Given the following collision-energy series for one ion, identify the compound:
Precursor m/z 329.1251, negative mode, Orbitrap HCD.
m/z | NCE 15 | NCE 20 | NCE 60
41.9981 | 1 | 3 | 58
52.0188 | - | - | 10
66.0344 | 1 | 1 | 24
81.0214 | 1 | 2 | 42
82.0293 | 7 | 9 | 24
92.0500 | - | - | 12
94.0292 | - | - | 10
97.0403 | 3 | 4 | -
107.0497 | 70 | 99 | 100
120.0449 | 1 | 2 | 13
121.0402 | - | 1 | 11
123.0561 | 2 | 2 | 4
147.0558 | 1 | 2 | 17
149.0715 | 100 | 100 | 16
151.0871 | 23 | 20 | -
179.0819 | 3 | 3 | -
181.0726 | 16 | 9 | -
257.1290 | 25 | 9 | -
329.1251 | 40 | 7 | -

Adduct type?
[M-H]-
Annotated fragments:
181.0726 C7H9N4O2-, 107.0497 C7H7O-, 94.0292 C5H4NO-, 82.0293 C4H4NO-, 66.0344 C4H4N-, 52.0188 C3H2N-, 41.9981 CNO-
What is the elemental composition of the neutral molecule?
C16H18N4O4
Structure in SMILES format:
O=C(O)Cn1cc(C(=O)N2CCC(OCc3ccccc3)C2)nn1
